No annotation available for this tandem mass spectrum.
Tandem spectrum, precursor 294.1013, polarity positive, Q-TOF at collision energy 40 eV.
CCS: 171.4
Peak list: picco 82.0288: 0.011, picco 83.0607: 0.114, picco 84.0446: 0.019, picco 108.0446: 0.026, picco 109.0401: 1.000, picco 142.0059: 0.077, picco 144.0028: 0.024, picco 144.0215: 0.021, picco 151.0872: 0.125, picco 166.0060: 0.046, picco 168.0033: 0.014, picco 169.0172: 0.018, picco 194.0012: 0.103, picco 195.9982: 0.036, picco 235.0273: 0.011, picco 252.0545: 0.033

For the [M+H]+ case the neutral comes to 294.1013 - 1.0073 = 293.0940 Da.
Within 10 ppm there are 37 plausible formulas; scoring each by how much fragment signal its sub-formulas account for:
C9H13F2N5O4 +1.6 ppm, 97%
C12H15N5O2S -2.1 ppm, 98%
C14H16ClN3O2 +3.1 ppm, 96%
C9H17Cl2N7 +6.1 ppm, 96%
C10H14F3N5S +6.2 ppm, 98%
Fragments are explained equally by C14H16ClN3O2 and C12H15N5O2S; identified formula C14H16ClN3O2 (+3.1 ppm, RDBE 8).
With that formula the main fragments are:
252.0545 C11H11ClN3O2+, loss of propene (C3H6)
151.0872 C8H11N2O+, loss of C6H6ClNO
142.0059 C6H5ClNO+, loss of C8H12N2O
109.0401 C5H5N2O+, loss of C9H12ClNO
83.0607 C4H7N2+, loss of C10H10ClNO2
Annotation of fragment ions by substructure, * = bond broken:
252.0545 *n1ncc(C(=O)Nc2ccc(O)c(Cl)c2)c1C
151.0872 *C(=O)c1cnn(C(C)C)c1C
142.0059 *Nc1ccc(O)c(Cl)c1
109.0401 *C(=O)c1cnn(*)c1C
In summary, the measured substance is Cc1c(C(=O)Nc2ccc(O)c(Cl)c2)cnn1C(C)C, of composition C14H16ClN3O2.
